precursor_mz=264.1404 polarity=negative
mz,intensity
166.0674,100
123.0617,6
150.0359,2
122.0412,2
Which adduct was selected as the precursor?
[M-H]-
Which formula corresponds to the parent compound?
C15H20FNO2
Identify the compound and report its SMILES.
O=C(CC1(O)CCCCC1)NCc1ccc(F)cc1
Which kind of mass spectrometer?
Bruker timsTOF Pro 2
Collision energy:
20 eV
Collision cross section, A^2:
165.2
